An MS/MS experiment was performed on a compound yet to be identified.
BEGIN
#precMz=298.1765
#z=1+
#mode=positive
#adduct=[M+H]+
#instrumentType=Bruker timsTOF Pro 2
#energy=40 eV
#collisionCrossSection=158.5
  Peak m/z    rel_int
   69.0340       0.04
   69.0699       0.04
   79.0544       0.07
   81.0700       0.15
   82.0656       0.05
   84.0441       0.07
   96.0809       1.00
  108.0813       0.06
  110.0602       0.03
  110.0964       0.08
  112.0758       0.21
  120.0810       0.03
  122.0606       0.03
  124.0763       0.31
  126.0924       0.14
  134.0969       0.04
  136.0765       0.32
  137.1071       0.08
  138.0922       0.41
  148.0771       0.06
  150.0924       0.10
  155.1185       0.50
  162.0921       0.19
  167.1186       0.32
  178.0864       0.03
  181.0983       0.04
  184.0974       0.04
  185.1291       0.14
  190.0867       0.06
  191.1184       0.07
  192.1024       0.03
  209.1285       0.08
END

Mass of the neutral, [M+H]+ basis: 298.1765 - 1.0073 = 297.1692 Da
10 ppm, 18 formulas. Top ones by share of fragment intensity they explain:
C14H23N3O4 +1.2 ppm, 99%
C15H19N7 -3.3 ppm, 62%
C8H24N7O3P +4.7 ppm, 72%
C12H20FN7O -7.1 ppm, 99%
C14H24ClN5 -9.4 ppm, 75%
Equal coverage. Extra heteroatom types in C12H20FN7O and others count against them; C14H23N3O4 stands (+1.2 ppm, RDBE 5).
Major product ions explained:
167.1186 C9H15N2O+, loss of C5H9NO3
162.0921 C10H12NO+, loss of C4H12N2O3
155.1185 C8H15N2O+, loss of C6H9NO3
138.0922 C8H12NO+, loss of C6H12N2O3
136.0765 C8H10NO+, loss of C6H14N2O3
124.0763 C7H10NO+, loss of C7H14N2O3
112.0758 C6H10NO+, loss of C8H14N2O3
96.0809 C6H10N+, loss of C8H14N2O4
81.0700 C6H9+, loss of C8H15N3O4
Here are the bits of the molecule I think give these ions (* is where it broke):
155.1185 *N1CCCC(*)(CC(=O)NC)C1
112.0758 *CC1(O)CCCN(*)C1
Formula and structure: C14H23N3O4; CNC(=O)CC1(O)CCCN(C(=O)C2CN(C(C)=O)C2)C1
